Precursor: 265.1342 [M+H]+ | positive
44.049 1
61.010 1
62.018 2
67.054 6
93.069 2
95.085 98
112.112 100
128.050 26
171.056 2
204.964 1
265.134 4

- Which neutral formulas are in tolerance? C14H17FN2O2 (-1.8 ppm), C9H17F5N2O (+3.1 ppm), C7H17FN8S (-4.4 ppm); 9 CHNOPSFCl formulas within 5 ppm
- Chemical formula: C14H17FN2O2
- Annotate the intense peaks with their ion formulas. 112.112 C7H14N+, 95.085 C7H11+, 67.054 C5H7+
- Annotation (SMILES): OC1(CNc2nc3c(F)cccc3o2)CCCCC1
- Instrument: Orbitrap ID-X
- Which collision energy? NCE 30
